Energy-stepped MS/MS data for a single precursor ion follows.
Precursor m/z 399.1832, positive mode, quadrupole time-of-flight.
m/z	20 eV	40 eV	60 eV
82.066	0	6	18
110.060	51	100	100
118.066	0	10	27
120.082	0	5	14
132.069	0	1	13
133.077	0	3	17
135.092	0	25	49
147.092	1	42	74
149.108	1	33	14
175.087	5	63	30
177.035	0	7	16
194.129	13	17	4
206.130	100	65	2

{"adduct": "[M+H]+", "formula": "C21H23FN4O3", "smiles": "Cc1ccc(F)c2oc(C(=O)NCC3CC(=O)N(C)C3c3cnn(C)c3C)cc12"}
